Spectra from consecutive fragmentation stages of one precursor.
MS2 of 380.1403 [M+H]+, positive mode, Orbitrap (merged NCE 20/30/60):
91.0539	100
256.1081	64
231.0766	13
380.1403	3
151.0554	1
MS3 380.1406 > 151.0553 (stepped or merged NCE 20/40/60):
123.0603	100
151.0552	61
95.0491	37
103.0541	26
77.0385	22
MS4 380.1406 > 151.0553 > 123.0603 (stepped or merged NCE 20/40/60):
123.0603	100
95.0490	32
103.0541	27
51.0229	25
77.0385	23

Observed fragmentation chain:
C21H19FN3O3+ -(C12H11N3O2)-> C9H8FO+ -(CO)-> C8H8F+
Question: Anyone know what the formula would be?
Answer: C21H18FN3O3
Question: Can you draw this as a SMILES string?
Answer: O=C(c1cnc(OCc2ccccc2)cn1)N1CCOc2cccc(F)c2C1
